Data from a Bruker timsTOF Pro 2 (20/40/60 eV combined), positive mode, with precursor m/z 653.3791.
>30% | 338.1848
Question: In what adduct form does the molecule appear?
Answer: [2M+Na]+
Question: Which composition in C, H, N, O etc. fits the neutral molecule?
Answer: C18H25N3O2
